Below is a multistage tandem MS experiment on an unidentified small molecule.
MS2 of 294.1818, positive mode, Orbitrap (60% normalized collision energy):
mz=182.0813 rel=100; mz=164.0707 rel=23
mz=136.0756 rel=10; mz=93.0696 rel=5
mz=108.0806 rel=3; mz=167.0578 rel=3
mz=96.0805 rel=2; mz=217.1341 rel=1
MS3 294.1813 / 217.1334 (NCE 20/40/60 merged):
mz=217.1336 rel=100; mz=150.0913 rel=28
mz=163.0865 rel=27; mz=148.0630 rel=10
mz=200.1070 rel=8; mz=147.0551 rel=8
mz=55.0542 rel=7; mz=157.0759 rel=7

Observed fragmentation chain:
C15H24N3O3+, minus C2H7NO2 gives C13H17N2O+
1. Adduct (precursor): [M+H]+
2. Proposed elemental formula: C15H23N3O3
3. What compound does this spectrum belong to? (2S)-N,3-dimethyl-2-{[2-oxo-6-(propan-2-yl)-1,2-dihydropyridin-3-yl]formamido}butanamide
4. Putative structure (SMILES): CNC(=O)C(NC(=O)c1ccc(C(C)C)[nH]c1=O)C(C)C
